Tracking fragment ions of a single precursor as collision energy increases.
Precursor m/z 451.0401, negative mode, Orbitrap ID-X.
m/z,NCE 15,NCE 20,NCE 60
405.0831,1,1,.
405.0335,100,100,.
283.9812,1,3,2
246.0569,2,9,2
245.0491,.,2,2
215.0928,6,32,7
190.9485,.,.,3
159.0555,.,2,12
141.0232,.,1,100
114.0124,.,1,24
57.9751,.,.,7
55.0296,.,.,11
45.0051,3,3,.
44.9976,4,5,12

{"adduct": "[M+HCOO]-", "fragments": "405.0335 C18H15Cl2N4OS-; 215.0928 C11H11N4O-", "formula": "C18H16Cl2N4OS", "smiles": "c1ccc(C(=O)NCc2nnc(SCc3ccc(Cl)c(Cl)c3)n2C)cc1"}
